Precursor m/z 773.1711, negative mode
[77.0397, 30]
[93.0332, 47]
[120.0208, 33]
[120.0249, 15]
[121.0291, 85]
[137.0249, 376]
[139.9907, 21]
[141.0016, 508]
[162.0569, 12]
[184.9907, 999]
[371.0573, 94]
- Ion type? [2M-H]-
- Which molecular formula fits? C18H17N3O5S
- Report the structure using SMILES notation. Cc1c(NS(=O)(=O)c2ccc(C(=O)O)cc2)c(=O)n(-c2ccccc2)n1C
- Instrument: Bruker timsTOF Pro 2
- CE: 60 eV
- CCS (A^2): 252.7
